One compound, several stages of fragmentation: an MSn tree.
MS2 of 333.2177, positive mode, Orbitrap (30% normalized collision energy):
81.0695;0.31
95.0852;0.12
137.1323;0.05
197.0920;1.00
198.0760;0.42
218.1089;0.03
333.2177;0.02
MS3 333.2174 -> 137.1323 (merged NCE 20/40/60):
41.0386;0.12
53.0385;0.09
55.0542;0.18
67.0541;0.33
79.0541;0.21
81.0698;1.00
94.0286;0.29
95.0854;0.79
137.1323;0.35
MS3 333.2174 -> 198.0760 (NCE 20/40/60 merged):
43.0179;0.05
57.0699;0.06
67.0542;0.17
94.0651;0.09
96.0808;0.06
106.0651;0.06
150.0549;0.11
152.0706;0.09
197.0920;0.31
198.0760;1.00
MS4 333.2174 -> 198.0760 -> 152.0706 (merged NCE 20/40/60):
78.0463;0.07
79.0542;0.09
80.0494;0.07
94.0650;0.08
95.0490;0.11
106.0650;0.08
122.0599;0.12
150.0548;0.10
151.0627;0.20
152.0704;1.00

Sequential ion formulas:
C19H29N2O3+ -(C9H12N2O3)-> C10H17+
ADDUCT: [M+H]+
FORMULA: C19H28N2O3
SMILES: O=C(NC1CCC2CCCCC2C1)c1coc(C2CCOCC2)n1
